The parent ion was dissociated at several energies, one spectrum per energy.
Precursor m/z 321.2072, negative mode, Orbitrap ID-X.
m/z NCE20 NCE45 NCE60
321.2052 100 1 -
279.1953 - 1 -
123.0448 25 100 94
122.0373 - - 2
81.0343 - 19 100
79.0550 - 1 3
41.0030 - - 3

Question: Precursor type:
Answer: [M-H]-
Question: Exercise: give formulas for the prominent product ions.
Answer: 123.0448 C7H7O2-, 81.0343 C5H5O-
Question: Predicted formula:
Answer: C19H30O4
Question: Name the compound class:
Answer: Lipids and lipid-like molecules > Fatty Acyls > Fatty alcohols
Question: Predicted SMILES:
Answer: C(CCCCCCCCC(C)O)C(=O)Cc1cc(O)cc(O)c1
